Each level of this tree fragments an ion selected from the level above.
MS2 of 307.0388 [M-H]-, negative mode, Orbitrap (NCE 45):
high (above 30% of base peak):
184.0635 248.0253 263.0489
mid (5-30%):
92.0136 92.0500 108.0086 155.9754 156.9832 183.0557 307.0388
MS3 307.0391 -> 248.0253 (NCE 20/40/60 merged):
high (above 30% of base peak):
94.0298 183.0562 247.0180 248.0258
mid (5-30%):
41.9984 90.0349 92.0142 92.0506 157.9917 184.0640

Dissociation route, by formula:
C13H11N2O5S- -(C2H3O2)-> C11H8N2O3S-
- Elemental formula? C13H12N2O5S
- Structure, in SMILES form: COc1ccc(S(=O)(=O)Nc2ccc(C(=O)O)cc2)cn1
